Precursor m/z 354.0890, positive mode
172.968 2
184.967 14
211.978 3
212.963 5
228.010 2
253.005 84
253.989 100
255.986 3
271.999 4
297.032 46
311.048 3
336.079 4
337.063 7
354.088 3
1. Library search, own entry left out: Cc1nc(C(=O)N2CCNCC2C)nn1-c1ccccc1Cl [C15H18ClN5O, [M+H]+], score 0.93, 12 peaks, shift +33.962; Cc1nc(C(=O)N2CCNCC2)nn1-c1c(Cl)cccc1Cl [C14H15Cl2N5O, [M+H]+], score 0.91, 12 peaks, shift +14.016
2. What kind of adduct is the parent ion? [M+H]+
3. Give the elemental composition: C15H17Cl2N5O
4. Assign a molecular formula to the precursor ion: C15H18Cl2N5O+
5. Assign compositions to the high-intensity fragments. 337.063 C15H15Cl2N4O+; 336.079 C15H16Cl2N5+; 311.048 C13H13Cl2N4O+; 297.032 C12H11Cl2N4O+; 253.989 C10H6Cl2N3O+; 253.005 C10H7Cl2N4+; 211.978 C8H4Cl2N3+
6. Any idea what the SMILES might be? Cc1nc(C(=O)N2CCNCC2C)nn1-c1c(Cl)cccc1Cl
7. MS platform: Bruker timsTOF Pro 2
8. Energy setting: 40 eV
9. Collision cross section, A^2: 176.6
